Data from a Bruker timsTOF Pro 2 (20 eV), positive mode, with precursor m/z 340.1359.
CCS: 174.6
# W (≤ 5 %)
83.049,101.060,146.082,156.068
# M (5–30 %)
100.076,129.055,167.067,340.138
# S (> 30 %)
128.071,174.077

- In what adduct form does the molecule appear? [M+H]+
- What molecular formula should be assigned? C17H19F2NO4
- Groups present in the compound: carboxylic acid; amide; benzene ring; aryl fluoride
- Candidate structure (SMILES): CC1CC(C(=O)NC2(c3ccc(F)cc3F)CCC2)OC1C(=O)O
- Can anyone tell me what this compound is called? rac-(2R,3R,5R)-5-{[1-(2,4-difluorophenyl)cyclobutyl]carbamoyl}-3-methyloxolane-2-carboxylic acid
